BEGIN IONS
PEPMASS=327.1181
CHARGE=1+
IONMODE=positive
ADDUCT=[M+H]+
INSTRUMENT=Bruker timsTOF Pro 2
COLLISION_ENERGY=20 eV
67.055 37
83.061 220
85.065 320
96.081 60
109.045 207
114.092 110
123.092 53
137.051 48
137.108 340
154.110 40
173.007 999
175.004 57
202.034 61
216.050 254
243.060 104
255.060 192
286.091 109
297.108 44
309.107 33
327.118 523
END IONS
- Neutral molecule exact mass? 326.1100
- Fragment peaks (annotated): 173.007 C7H6FO2S+, 137.108 C8H13N2+, 85.065 C5H9O+
- Formula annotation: C15H19FN2O3S
- How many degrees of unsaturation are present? 7
- Which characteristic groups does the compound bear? nitrile; sulfonamide; benzene ring; aryl fluoride
- SMILES: Cc1cc(S(=O)(=O)N(CCC#N)CC2CCOC2)ccc1F
